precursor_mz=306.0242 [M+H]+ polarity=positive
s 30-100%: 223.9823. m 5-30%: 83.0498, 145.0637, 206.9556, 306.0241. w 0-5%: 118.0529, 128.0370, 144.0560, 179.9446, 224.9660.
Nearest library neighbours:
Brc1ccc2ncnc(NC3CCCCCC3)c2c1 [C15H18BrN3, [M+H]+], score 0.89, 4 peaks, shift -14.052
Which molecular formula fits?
C13H12BrN3O
Exercise: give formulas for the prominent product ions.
223.9823 C8H7BrN3+, 206.9556 C8H4BrN2+, 83.0498 C5H7O+
IHD?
9
Q: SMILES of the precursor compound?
CC1CC1C(=O)Nc1ccc2cc(Br)cnc2n1
Instrument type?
Bruker timsTOF Pro 2
CE:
20/40/60 eV combined
Collision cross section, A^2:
160.7
